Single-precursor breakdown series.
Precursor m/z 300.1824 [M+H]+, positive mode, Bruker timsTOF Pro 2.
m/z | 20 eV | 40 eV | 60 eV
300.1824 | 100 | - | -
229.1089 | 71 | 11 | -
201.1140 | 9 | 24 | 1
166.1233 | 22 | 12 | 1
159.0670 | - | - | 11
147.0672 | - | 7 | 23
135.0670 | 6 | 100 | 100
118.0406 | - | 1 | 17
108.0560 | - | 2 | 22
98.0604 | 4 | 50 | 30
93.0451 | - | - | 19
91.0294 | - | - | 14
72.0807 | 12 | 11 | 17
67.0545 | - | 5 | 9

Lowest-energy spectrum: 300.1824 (C16H22N5O+) on top. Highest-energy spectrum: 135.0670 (C6H7N4+) on top.
Question: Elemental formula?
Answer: C16H21N5O
Question: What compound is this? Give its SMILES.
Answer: Cc1cc(C#N)nc(NC2CCC(C(=O)N3CCCC3)C2)n1
